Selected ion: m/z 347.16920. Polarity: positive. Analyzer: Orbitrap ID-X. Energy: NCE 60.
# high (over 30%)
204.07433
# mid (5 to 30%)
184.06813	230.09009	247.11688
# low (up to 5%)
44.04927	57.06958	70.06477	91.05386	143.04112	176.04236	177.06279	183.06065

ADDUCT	[M+H]+
NEUTRAL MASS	346.1617
PRECURSOR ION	C15H22F3N4O2+
FRAGMENTS	230.09009 C10H11F3N3+, 204.07433 C8H9F3N3+, 184.06813 C8H8F2N3+
DIAGNOSTIC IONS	57.06958 = butyl cation
FORMULA	C15H21F3N4O2
RDBE	6
GROUPS	aniline nitrogen; carbamate; piperazine; pyrimidine; trifluoromethyl
SMILES	Cc1cc(C(F)(F)F)nc(N2CCN(C(=O)OC(C)(C)C)CC2)n1
